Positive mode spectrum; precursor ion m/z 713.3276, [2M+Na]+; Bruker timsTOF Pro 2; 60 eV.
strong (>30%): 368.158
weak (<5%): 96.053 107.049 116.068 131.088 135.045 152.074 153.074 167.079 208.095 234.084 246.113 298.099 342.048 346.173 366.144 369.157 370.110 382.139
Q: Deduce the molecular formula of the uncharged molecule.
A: C18H23N3O4
Q: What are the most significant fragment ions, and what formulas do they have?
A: 368.158 C18H23N3NaO4+, 135.045 C8H7O2+
Q: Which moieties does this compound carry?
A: amide, methoxy, benzene ring, morpholine
Q: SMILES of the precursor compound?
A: COCC1CN(C(=O)c2cccc(-c3nnc(C)o3)c2)CC(C)(C)O1
